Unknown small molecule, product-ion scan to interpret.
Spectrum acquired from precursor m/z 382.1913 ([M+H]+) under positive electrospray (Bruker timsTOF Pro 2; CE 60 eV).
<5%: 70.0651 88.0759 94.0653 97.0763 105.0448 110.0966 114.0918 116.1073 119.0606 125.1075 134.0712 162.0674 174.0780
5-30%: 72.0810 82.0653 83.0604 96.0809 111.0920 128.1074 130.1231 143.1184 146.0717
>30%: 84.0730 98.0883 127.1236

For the [M+H]+ case the neutral comes to 382.1913 - 1.0073 = 381.1840 Da.
Mass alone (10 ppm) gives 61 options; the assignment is C17H27N5O3S, error +1.5 ppm, RDBE 7.
How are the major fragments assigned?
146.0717 C8H8N3+, loss of C9H20N2O3S
143.1184 C7H15N2O+, loss of C10H13N3O2S
130.1231 C7H16NO+, loss of C10H12N4O2S
128.1074 C7H14NO+, loss of C10H14N4O2S
127.1236 C7H15N2+, loss of C10H13N3O3S
111.0920 C6H11N2+, loss of C11H17N3O3S
96.0809 C6H10N+, loss of C11H18N4O3S
82.0653 C5H8N+, loss of C12H20N4O3S
72.0810 C4H10N+, loss of C13H18N4O3S
Fragment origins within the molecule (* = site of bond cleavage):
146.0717 *c1cnc2c(c1)c(C)nn2C
143.1184 *C1CN(*)CCN1CCOC
127.1236 *CN1CCN(*)CC1CC
111.0920 *N1CCN(*)C(CC)C1
Candidate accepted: CCC1CN(S(=O)(=O)c2cnc3c(c2)c(C)nn3C)CCN1CCOC, C17H27N5O3S.
